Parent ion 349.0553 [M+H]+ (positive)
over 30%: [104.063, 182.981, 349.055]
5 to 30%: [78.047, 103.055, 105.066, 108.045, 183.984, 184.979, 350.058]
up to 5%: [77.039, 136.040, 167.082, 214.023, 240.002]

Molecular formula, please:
C16H17BrN2O2
Interpreted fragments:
182.981 C8H8Br+; 108.045 C6H6NO+; 104.063 C8H8+; 103.055 C8H7+; 78.047 C6H6+
Which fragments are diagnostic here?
77.039 = phenyl
Predicted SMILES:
CN(CCc1ccc(Br)cc1)C(=O)c1cc(C2CC2)no1
Instrument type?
Bruker timsTOF Pro 2
Which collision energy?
20/40/60 eV combined
CCS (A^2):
168.4
